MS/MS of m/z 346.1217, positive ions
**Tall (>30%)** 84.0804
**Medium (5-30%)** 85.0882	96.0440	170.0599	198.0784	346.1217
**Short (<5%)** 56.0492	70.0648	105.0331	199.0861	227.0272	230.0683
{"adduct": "[M+H]+", "formula": "C17H19N3O3S", "smiles": "O=C(Nc1cccnc1)c1cccc(S(=O)(=O)N2CCCCC2)c1", "instrument": "Orbitrap ID-X", "collision_energy": "NCE 45"}
